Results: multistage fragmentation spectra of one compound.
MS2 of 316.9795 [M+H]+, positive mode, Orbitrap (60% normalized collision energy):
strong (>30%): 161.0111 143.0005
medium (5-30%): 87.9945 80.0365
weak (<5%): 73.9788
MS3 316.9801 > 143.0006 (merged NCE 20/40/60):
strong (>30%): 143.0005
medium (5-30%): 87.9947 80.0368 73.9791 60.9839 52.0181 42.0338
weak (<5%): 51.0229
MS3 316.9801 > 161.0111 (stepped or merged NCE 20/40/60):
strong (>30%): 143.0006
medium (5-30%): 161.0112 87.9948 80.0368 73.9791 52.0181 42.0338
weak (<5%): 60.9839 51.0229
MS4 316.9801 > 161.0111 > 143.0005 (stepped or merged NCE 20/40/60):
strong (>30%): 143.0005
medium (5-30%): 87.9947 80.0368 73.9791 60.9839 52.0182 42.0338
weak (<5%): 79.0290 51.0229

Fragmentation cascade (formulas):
C10H11BrClN4O+ -(C5H7BrN2)-> C5H4ClN2O+
Which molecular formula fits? C10H10BrClN4O. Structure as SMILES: Cc1nn(C(=O)c2nn(C)cc2Cl)c(C)c1Br.
